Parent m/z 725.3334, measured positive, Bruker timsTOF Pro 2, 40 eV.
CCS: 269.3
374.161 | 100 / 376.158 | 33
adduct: [2M+Na]+
neutral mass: 351.1714
formula: C18H26ClN3O2
precursor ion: C36H52Cl2N6NaO4+
